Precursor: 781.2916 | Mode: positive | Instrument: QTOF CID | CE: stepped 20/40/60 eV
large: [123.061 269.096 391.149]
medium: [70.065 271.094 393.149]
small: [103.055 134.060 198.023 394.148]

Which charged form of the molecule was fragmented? [2M+H]+
Deduce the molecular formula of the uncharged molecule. C20H23FN2O3S
Can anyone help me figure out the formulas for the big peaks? 269.096 C12H17N2O3S+, 123.061 C8H8F+, 70.065 C4H8N+
Note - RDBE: 10
2D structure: Cc1ccc(S(=O)(=O)N2CCCC2)cc1C(=O)NC(C)c1ccc(F)cc1
Annotated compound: N-[1-(4-fluorophenyl)ethyl]-2-methyl-5-(pyrrolidine-1-sulfonyl)benzamide
